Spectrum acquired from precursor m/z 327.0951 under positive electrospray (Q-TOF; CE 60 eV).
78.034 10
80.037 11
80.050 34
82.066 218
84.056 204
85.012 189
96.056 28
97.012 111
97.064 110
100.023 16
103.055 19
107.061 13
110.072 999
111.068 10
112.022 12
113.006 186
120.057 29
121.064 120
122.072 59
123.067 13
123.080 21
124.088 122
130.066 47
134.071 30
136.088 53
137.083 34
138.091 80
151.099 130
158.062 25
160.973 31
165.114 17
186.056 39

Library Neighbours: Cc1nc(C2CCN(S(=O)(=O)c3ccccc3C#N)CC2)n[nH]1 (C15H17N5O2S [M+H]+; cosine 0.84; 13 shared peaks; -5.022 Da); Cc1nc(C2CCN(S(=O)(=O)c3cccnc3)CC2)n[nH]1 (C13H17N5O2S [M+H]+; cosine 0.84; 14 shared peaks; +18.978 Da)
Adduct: [M+H]+
Candidate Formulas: C13H18N4O2S2 (+2.2 ppm), C15H19ClN2O2S (+6.9 ppm), C17H14N2O5 (-7.5 ppm), C11H9F3N8O (+8.2 ppm), C13H21ClFO4P (+8.7 ppm); 81 CHNOPSFCl formulas within 10 ppm
Formula: C13H18N4O2S2
Smiles: Cc1nc(C2CCN(S(=O)(=O)c3ccc(C)s3)CC2)n[nH]1
